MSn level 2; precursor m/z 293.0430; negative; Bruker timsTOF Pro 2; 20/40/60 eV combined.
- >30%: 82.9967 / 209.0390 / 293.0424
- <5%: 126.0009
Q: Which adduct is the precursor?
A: [M-H]-
Q: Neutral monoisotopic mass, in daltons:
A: 294.0497
Q: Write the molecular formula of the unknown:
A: C13H14N2O2S2
Q: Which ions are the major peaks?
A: 209.0390 C9H9N2O2S-, 126.0009 C5H4NOS-, 82.9967 C4H3S-
Q: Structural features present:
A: amide, thiophene
Q: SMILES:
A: CC(CNC(=O)c1cccs1)NC(=O)c1cccs1
